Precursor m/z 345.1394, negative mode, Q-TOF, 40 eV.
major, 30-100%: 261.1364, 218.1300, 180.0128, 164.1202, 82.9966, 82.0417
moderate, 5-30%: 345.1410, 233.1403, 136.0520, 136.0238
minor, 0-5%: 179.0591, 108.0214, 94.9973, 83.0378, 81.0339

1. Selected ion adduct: [M-H]-
2. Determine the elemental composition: C17H22N4O2S
3. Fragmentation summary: 261.1364 C13H17N4O2-; 233.1403 C12H17N4O-; 218.1300 C12H16N3O-; 180.0128 C8H6NO2S-; 164.1202 C9H14N3-; 136.0520 C6H6N3O-; 82.9966 C4H3S-; 82.0417 C3H4N3-
4. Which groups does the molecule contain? amide, thiophene, pyrazole
5. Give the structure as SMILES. CC(NC(=O)c1cccs1)C(=O)Nc1ccnn1C1CCCCC1
